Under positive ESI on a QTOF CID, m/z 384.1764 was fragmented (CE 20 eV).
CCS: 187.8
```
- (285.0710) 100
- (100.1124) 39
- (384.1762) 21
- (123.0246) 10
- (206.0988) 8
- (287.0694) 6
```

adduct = [M+H]+
formula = C18H26FN3O3S
fragments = 285.0710 C12H14FN2O3S+, 123.0246 C7H4FO+, 100.1124 C6H14N+
smiles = O=C(c1ccccc1F)N1CCC(NS(=O)(=O)N2CCCCCC2)CC1
